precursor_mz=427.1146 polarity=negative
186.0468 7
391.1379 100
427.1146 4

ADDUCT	[M+Cl]-
FORMULA	C22H18F2N4O
PRECURSOR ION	C22H18ClF2N4O-
RDBE	15
SMILES	N#Cc1cnc2ccc(F)cc2c1N1CCC(C(=O)Nc2ccc(F)cc2)CC1
NAME	1-(3-cyano-6-fluoroquinolin-4-yl)-N-(4-fluorophenyl)piperidine-4-carboxamide
INSTRUMENT	Orbitrap ID-X
COLLISION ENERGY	NCE 20%
